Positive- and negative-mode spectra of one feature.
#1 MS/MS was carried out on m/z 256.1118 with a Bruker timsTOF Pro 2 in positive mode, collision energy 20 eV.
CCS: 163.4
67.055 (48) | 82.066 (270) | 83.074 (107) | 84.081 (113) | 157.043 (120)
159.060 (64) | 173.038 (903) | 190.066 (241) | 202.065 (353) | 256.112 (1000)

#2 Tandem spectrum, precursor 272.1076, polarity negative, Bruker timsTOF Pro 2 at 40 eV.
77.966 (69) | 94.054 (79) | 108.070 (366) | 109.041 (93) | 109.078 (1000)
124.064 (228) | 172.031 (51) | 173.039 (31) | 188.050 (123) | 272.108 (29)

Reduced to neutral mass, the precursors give 273.1151 from 256.1118 as [M+H-H2O]+, 273.1149 from 272.1076 as [M-H]-.
- Deduce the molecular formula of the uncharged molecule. C11H19N3O3S
- MS2 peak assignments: from the [M-H]- precursor, 188.050 C6H10N3O2S-; 109.078 C6H9N2-; 108.070 C6H8N2-; 94.054 C5H6N2-; 77.966 NO2S-
- Write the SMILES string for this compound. C(NS(=O)(=O)c1c[nH]c(C(C)C)n1)C(O)C1CC1
